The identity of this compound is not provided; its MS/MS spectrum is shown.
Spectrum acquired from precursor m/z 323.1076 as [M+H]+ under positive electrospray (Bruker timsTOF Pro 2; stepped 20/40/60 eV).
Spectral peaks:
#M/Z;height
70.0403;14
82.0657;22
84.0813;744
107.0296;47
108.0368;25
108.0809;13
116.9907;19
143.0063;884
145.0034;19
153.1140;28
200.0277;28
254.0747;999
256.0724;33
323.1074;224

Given [M+H]+, one obtains M = 323.1076 - 1.0073 = 322.1003 Da.
Elemental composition C15H16ClFN4O (+2.0 ppm, RDBE 9), picked from 68 formulas within 10 ppm.
Sub-formulas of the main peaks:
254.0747 C13H14ClFNO+, loss of C2H3N3
143.0063 C7H5ClF+, loss of C8H12N4O
107.0296 C7H4F+, loss of C8H13ClN4O
84.0813 C5H10N+, loss of C10H7ClFN3O; tetrahydropyridinium (piperidine type)
The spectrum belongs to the C15H16ClFN4O compound O=C(Cc1ccc(F)cc1Cl)N1CCC(n2ccnn2)CC1.
